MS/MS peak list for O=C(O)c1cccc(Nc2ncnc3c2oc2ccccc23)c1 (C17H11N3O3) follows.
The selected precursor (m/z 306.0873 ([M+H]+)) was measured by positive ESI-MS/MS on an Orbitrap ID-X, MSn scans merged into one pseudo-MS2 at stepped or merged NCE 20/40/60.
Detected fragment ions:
89.0385	85	C7H5+
104.0494	131	C7H6N+
116.0494	76
132.0444	90
144.0443	118
260.0816	391	C16H10N3O+
262.0972	162	C16H12N3O+
306.0873	999	C17H12N3O3+
